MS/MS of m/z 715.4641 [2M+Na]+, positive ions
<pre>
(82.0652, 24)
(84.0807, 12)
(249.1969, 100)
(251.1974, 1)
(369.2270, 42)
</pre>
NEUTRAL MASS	346.2369
FORMULA	C19H30N4O2
FRAGMENTS	369.2270 C19H30N4NaO2+, 249.1969 C15H25N2O+, 84.0807 C5H10N+, 82.0652 C5H8N+
SMILES	CCc1nc(C2CCCN2CC(=O)N2CCCC3CCCCC32)no1
INSTRUMENT	Bruker timsTOF Pro 2
COLLISION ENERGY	60 eV
CCS	264.3
